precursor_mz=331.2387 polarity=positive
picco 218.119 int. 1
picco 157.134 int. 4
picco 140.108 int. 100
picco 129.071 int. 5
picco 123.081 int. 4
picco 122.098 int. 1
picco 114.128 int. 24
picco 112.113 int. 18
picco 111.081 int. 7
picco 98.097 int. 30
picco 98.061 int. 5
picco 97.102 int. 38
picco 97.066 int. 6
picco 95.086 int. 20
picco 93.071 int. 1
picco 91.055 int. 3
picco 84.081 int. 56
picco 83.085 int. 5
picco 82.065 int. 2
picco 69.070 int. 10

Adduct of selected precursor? [M+H]+. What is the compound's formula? C20H30N2O2. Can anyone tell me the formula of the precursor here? C20H31N2O2+. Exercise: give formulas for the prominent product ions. 140.108 C8H14NO+; 114.128 C7H16N+; 112.113 C7H14N+; 98.097 C6H12N+; 97.102 C7H13+; 95.086 C7H11+; 84.081 C5H10N+; 69.070 C5H9+. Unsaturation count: 7. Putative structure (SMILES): CC1CCCN(C(=O)NCC2(c3ccccc3)CCOCC2)CC1. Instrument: Bruker timsTOF Pro 2. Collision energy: 40 eV. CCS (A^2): 180.8.
